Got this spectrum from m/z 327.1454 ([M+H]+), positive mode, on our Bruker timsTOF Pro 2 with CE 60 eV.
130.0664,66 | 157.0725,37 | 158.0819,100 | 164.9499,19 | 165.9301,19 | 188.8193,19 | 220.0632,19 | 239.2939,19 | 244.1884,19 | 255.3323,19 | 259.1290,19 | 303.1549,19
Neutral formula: C17H18N4O3
Structure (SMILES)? CCN(C(=O)c1ccc2nc(C)c(C)nc2c1)C1CC(=O)NC1=O
